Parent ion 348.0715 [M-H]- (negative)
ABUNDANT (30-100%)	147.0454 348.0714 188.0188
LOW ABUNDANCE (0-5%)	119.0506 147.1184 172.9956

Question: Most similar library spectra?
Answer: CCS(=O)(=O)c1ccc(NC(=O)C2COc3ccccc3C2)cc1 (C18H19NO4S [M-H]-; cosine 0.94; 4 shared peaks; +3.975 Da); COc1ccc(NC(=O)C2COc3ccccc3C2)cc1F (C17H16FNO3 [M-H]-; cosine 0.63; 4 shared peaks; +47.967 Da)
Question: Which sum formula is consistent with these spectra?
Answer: C17H16FNO4S
Question: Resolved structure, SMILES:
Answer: Fc1cc(NC(=O)C2COc3ccccc3C2)ccc1S(C)(=O)=O
Question: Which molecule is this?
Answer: N-(3-fluoro-4-methanesulfonylphenyl)-3,4-dihydro-2H-1-benzopyran-3-carboxamide
Question: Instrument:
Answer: Bruker timsTOF Pro 2
Question: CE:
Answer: 20 eV
Question: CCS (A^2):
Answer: 182.9
